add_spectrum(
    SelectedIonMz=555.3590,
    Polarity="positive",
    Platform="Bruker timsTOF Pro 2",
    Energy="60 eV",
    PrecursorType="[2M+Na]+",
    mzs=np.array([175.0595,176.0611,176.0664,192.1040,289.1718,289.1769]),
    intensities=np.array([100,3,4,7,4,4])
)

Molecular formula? C12H22N6O
Structural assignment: CCn1cnnc1CNC(=O)N1CCN(C)CC1C
